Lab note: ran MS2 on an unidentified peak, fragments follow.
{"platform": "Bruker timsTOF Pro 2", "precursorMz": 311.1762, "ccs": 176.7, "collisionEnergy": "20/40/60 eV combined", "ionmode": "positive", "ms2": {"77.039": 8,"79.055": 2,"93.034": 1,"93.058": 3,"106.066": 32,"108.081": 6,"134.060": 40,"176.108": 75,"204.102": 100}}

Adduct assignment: [M+H]+
Neutral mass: 310.1681
Determine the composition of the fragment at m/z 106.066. C7H8N+
So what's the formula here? C19H22N2O2
Anyone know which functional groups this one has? amide, benzene ring
Connectivity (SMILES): CN(C(=O)CCCC(=O)N(C)c1ccccc1)c1ccccc1
Library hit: N,N'-dimethyl-N,N'-diphenylpentanediamide
